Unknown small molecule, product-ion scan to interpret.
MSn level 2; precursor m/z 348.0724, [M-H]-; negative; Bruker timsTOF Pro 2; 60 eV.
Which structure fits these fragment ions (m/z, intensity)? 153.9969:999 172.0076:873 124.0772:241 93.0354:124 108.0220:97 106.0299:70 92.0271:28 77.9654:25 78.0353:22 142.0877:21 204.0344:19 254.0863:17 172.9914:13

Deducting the [M-H]- adduct from the precursor gives 348.0724 + 1.0073 = 349.0797 Da.
Taking C14H17F2NO5S from the 99 candidates at 10 ppm (+0.4 ppm error, RDBE 6).
Consistent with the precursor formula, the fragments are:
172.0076 C6H6NO3S-, loss of C8H10F2O2
153.9969 C6H4NO2S-, loss of C8H12F2O3
124.0772 C7H10NO-, loss of C7H6F2O4S
108.0220 C6H4O2-, loss of C8H12F2NO3S
These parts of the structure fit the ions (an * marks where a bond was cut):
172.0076 *NS(=O)(=O)c1ccccc1O*
153.9969 *NS(=O)(=O)c1ccccc1*
124.0772 *NC1CCCC(C(*)=O)C1
Answer: rac-(1R,3S)-3-[2-(difluoromethoxy)benzenesulfonamido]cyclohexane-1-carboxylic acid; C14H17F2NO5S; O=C(O)C1CCCC(NS(=O)(=O)c2ccccc2OC(F)F)C1
